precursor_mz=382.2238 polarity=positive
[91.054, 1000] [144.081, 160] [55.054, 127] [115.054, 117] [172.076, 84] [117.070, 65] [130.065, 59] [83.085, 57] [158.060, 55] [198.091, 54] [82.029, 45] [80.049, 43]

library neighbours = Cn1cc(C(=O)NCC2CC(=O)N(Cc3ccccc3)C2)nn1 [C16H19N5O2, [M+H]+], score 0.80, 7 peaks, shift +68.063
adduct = [M+H]+
candidate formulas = C21H27N5O2 (+0.1 ppm), C13H29ClFN9O (-0.6 ppm), C21H35NOS2 (+1.4 ppm); 18 CHNOPSFCl formulas within 5 ppm
formula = C21H27N5O2
fragments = 144.081 C10H10N+; 91.054 C7H7+; 55.054 C4H7+
smiles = O=C1CC(Cn2cc(C(=O)NC3CCCCC3)nn2)CN1Cc1ccccc1
instrument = Orbitrap ID-X
collision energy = 60% (normalized)
